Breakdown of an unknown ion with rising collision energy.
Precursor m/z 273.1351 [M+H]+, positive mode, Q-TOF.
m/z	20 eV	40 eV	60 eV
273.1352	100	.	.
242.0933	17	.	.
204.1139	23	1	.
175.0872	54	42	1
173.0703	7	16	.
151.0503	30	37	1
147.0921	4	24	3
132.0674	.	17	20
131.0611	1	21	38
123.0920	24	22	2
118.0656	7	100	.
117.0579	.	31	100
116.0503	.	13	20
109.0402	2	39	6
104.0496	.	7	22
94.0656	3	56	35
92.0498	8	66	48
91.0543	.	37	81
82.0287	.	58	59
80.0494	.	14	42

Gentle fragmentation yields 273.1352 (C14H17N4O2+) as the main ion, while stronger fragmentation makes 117.0579 (C8H7N+) the main ion.
{"formula": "C14H16N4O2", "smiles": "CN1C(=O)CC(NCc2ccon2)C1c1cccnc1", "name": "(4R,5S)-1-methyl-4-{[(1,2-oxazol-3-yl)methyl]amino}-5-(pyridin-3-yl)pyrrolidin-2-one"}
